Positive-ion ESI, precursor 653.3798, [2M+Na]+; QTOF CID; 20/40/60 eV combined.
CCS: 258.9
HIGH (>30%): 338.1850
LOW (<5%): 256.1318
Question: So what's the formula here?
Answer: C18H25N3O2
Question: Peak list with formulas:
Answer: 338.1850 C18H25N3NaO2+
Question: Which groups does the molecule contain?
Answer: amide; methoxy; benzene ring; pyrazole
Question: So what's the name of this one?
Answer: N-[1-(2-methoxyphenyl)-2-methylpropan-2-yl]-3-(4-methyl-1H-pyrazol-1-yl)propanamide
Question: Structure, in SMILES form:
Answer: COc1ccccc1CC(C)(C)NC(=O)CCn1cc(C)cn1
